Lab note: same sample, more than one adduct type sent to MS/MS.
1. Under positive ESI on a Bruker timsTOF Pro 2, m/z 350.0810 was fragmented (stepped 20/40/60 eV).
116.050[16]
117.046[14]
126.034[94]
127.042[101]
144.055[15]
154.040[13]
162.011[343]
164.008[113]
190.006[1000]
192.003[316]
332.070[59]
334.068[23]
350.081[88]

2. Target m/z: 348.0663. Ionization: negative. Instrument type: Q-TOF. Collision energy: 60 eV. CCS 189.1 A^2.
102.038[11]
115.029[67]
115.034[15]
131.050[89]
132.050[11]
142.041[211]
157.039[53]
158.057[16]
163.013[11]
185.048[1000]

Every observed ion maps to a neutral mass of 349.0737 from 350.0810 as [M+H]+, 349.0736 from 348.0663 as [M-H]-.
1. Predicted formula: C18H12ClN5O
2. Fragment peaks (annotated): from the [M+H]+ precursor, 332.070 C18H11ClN5+; 190.006 C10H5ClNO+; 162.011 C9H5ClN+; 127.042 C9H5N+; 126.034 C9H4N+
3. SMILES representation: O=C(Nc1cccc(-c2nnc[nH]2)c1)c1ccc(Cl)c2cccnc12
